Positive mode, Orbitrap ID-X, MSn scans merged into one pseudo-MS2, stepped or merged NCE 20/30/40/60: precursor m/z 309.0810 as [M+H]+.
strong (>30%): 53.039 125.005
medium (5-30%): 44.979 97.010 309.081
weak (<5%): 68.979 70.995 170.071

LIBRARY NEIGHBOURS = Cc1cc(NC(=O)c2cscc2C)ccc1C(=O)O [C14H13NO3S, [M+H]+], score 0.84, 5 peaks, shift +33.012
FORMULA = C16H12N4OS
FRAGMENTS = 97.010 C5H5S+
SMILES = Cc1ccc(-c2nc(-c3cccc(-c4ccn[nH]4)c3)no2)s1
NAME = 5-(5-METHYLTHIOPHEN-2-YL)-3-[3-(1H-PYRAZOL-5-YL)PHENYL]-1,2,4-OXADIAZOLE
